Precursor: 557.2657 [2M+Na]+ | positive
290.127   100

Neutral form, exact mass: 267.1372
What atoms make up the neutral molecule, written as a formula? C16H17N3O
Formula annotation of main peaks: 290.127 C16H17N3NaO+
Instrument: Bruker timsTOF Pro 2
CE: 20/40/60 eV combined
CCS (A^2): 243.8
